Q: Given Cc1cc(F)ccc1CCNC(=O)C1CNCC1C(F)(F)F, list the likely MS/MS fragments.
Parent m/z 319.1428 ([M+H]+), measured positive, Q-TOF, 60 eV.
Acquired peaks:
strong (>30%): 89.020 [C4H3F2+] 91.055 98.041 109.027 [C4H4F3+] 115.055 117.071 137.022 [C5H4F3O+] 137.077 138.053 [C5H7F3N+]
medium (5-30%): 91.036 [C4H5F2+] 109.045 [C7H6F+] 135.061
Ion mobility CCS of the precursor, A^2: 165.2
